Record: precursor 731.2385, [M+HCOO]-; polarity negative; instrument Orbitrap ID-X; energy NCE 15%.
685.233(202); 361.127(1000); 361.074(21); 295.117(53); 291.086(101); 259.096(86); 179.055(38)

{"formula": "C31H42O17", "np_class": "Terpenoids / Monoterpenoids", "groups": "ester, phenol, alcohol, methoxy, glycoside, benzene ring", "smiles": "CC=C1C(OC2OC(COC3OC(CO)C(O)C(O)C3O)C(O)C(O)C2O)OC=C(C(=O)OC)C1CC(=O)OCCc1ccc(O)cc1", "name": "Excelside b"}
